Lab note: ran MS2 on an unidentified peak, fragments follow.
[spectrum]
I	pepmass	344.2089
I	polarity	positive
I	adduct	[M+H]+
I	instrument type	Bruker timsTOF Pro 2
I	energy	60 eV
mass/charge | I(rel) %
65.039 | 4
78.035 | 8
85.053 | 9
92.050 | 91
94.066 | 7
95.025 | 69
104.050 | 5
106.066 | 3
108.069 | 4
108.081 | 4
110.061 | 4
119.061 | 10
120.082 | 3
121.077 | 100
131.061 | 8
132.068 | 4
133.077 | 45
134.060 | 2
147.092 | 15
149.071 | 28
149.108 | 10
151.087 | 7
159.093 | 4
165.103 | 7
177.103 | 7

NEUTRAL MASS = 343.2008
PRECURSOR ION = C18H26N5O2+
FORMULA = C18H25N5O2
RDBE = 9
SMILES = CC(C)Cn1cc(C(=O)NCc2cccnc2N2CCOCC2)cn1
